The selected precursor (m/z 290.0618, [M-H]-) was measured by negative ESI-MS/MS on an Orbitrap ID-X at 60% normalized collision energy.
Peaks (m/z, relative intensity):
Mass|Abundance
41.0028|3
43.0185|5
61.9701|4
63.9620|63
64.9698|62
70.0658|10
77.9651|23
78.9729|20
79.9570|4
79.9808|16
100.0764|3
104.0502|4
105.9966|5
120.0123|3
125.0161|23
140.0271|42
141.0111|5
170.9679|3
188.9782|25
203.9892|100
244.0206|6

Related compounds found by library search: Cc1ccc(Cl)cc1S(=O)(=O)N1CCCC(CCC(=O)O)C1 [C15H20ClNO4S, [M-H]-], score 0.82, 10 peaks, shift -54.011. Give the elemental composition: C12H18ClNO3S. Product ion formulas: 203.9892 C7H7ClNO2S-; 64.9698 HO2S-; 63.9620 O2S-. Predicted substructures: alcohol; sulfonamide; benzene ring; aryl chloride. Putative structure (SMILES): CCC(CCO)NS(=O)(=O)c1cccc(Cl)c1C. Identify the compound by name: 3-chloro-N-(1-hydroxypentan-3-yl)-2-methylbenzene-1-sulfonamide.
